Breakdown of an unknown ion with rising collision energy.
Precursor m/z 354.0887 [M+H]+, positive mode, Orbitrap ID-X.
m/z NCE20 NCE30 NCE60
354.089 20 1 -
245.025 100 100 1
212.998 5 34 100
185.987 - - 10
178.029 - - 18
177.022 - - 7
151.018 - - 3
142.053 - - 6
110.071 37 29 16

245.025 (C10H11Cl2N2O+) is most intense at low collision energy but is overtaken by 212.998 (C9H7Cl2N2+) at high collision energy.
FORMULA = C15H17Cl2N5O
SMILES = COC1CC(c2nnc3n2CCC3)N(c2ncc(Cl)cc2Cl)C1
NAME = 3,5-dichloro-2-[(2S,4R)-4-methoxy-2-{5H,6H,7H-pyrrolo[2,1-c][1,2,4]triazol-3-yl}pyrrolidin-1-yl]pyridine
